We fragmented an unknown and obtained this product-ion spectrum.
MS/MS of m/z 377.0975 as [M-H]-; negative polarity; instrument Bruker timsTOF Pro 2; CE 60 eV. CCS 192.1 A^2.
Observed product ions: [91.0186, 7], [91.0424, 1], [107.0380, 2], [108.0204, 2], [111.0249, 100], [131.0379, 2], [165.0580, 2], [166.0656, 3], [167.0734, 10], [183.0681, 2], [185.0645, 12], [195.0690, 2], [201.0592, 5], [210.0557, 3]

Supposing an [M-H]- ion, M works out to 377.0975 + 1.0073 = 378.1048 Da.
Formula: C18H19FN2O4S, -0.5 ppm, RDBE 10 (one of 150 candidates at 10 ppm).
Product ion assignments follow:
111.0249 C6H4FO-, loss of C12H14N2O3S
91.0186 C6H3O-, loss of C12H15FN2O3S
Bond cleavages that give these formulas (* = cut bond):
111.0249 *Oc1ccccc1F
91.0186 *Oc1ccccc1*
The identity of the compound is O=C(COc1ccccc1F)Nc1ccc(S(=O)(=O)N2CCCC2)cc1, formula C18H19FN2O4S.
